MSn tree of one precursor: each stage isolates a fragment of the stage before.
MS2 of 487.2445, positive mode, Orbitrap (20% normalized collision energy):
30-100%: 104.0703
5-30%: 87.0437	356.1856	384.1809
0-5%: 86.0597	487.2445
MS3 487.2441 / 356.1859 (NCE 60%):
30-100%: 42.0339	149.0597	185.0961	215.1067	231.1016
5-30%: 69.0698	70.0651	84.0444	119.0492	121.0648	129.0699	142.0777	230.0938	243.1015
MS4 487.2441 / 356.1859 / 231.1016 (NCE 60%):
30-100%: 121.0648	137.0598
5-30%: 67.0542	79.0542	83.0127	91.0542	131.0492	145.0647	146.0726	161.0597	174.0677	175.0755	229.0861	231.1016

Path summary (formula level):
C26H35N2O7+, minus C5H9NO3 gives C21H26NO4+, minus C7H11NO gives C14H15O3+
adduct: [M+H]+
formula: C26H34N2O7
name: EiM07-17383
smiles: Cc1c(OCC(=O)NC(CC(C)C)C(=O)NCCCC(=O)O)ccc2c3c(c(=O)oc12)CCCC3
